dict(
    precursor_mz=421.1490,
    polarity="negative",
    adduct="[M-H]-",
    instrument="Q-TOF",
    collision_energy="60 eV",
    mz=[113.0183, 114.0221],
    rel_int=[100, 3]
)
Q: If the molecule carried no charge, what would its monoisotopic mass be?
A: 422.1559
Q: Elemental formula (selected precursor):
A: C18H25N6O2S2-
Q: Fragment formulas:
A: 113.0183 C4H5N2S-
Q: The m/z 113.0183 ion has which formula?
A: C4H5N2S-
Q: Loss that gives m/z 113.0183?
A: C14H20N4O2S
Q: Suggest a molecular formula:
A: C18H26N6O2S2
Q: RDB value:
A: 9
Q: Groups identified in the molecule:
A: urea; thiazole
Q: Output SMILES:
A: Cc1csc(NC(=O)NCC2CCCC(CNC(=O)Nc3nc(C)cs3)C2)n1
